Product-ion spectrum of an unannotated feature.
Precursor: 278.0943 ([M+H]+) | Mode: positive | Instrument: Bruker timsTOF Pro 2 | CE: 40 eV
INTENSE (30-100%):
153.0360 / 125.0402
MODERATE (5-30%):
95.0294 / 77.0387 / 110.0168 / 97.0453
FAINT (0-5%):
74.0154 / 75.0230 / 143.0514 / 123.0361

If [M+H]+ is correct, the neutral compound is 278.0943 - 1.0073 = 277.0870 Da.
formula_candidates=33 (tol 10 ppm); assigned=C13H12FN3O3; error=+2.7 ppm; rdbe=9
Observed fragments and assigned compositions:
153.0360 C8H6FO2+, loss of C5H7N3O
125.0402 C7H6FO+, loss of C6H7N3O2
97.0453 C6H6F+, loss of C7H7N3O3
95.0294 C6H4F+, loss of C7H9N3O3
77.0387 C6H5+, loss of C7H8FN3O3; phenyl
Output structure COc1cc(C(=O)Nc2cc(C)[nH]c(=O)n2)ccc1F, formula C13H12FN3O3.
